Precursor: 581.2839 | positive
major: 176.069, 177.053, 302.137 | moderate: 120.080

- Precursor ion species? [2M+Na]+
- Write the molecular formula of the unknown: C15H21NO4
- Exercise: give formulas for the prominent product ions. 302.137 C15H21NNaO4+; 177.053 C8H10NaO3+; 176.069 C8H11NNaO2+; 120.080 C6H11NNa+
- Enter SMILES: CCc1oc(C(=O)NC2(C(=O)O)CCCCC2)cc1C
- MS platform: Bruker timsTOF Pro 2
- Collision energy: 60 eV
- Collision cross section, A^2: 252.0
